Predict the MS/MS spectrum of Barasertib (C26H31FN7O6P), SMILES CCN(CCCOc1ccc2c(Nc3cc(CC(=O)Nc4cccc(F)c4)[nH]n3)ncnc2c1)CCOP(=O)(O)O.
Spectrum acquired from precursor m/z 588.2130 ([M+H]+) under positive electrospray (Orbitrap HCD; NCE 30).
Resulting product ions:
  '84.0807': 6 = C5H10N+
  '86.0963': 4 = C5H12N+
  '112.1120': 28 = C7H14N+
  '130.1226': 4 = C7H16NO+
  '210.0892': 20 = C7H17NO4P+
  '240.0881': 3 = C12H10N5O+
  '280.1195': 3 = C15H14N5O+
  '351.1927': 3
  '379.1318': 4
  '405.1477': 2
  '419.1628': 3 = C22H20FN6O2+
  '490.2357': 100 = C26H29FN7O2+
